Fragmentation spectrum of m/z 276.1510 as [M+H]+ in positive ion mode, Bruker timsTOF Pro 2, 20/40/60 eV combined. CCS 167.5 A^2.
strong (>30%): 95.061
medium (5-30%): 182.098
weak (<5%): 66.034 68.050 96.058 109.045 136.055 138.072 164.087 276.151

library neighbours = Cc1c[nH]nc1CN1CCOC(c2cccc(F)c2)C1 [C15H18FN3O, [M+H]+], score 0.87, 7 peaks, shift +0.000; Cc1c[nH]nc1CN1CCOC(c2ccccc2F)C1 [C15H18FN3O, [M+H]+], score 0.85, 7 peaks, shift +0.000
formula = C15H18FN3O
precursor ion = C15H19FN3O+
diagnostic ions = 109.045 = fluorobenzyl
smiles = n1[nH]cc(CN2CCOC(c3cccc(F)c3)C2)c1C
